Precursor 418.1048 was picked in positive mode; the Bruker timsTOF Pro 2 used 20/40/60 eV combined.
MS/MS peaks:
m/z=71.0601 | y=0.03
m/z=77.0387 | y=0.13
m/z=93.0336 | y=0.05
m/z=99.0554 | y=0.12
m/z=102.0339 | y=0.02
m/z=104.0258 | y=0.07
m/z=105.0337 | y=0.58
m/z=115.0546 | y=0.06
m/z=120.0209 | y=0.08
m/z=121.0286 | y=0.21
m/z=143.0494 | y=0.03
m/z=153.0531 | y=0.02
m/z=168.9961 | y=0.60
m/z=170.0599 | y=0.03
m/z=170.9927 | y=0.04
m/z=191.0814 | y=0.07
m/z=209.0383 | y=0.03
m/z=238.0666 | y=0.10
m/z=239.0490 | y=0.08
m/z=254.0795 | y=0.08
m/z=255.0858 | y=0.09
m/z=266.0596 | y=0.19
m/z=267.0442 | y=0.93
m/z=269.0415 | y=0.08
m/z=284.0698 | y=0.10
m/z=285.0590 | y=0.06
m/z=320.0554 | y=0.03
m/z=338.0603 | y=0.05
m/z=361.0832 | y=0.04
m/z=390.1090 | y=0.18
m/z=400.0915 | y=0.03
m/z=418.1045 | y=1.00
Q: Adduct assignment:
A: [M+H]+
Q: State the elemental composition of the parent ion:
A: C17H19F3N3O4S+
Q: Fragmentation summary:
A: 390.1090 C16H19F3N3O3S+; 284.0698 C11H14N3O4S+; 266.0596 C11H12N3O3S+; 254.0795 C13H11F3NO+; 239.0490 C10H11N2O3S+; 105.0337 C7H5O+; 99.0554 C4H7N2O+; 77.0387 C6H5+
Q: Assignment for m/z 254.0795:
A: C13H11F3NO+
Q: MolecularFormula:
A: C17H18F3N3O4S
Q: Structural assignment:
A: N1CCN(S(=O)(=O)c2cccc(C(=O)NC(CC#C)CC(F)(F)F)c2)CC1=O
